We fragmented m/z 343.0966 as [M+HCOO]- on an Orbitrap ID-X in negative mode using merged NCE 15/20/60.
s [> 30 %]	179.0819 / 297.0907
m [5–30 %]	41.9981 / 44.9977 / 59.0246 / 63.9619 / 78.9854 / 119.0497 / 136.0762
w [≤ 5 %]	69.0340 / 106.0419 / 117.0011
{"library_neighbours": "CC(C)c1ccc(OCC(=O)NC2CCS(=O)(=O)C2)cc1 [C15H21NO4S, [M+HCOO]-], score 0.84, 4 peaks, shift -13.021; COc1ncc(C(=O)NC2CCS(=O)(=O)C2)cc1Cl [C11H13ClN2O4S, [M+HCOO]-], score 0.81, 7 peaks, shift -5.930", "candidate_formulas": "C13H18N2O4S (-1.1 ppm), C13H15F5O2 (-2.8 ppm), C21H14O2 (-3.3 ppm); 21 CHNOPSFCl formulas within 5 ppm", "formula": "C13H18N2O4S", "precursor_ion": "C14H19N2O6S-", "neutral_losses": "CH2O2 (formic acid from the adduct) to 297.0907", "rdbe": "6", "smiles": "O=C(NCCc1ccc(O)cc1)NC1CCS(=O)(=O)C1"}
